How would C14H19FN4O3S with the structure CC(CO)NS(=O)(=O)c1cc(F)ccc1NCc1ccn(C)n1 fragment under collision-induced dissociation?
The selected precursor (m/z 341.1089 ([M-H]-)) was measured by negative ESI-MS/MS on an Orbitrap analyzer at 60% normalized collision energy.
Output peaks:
peak_mz = [110.041, 124.044, 174.002, 64.970, 63.962, 283.066, 79.981, 188.005];
intensity = [1000, 894, 358, 252, 166, 127, 98, 91];
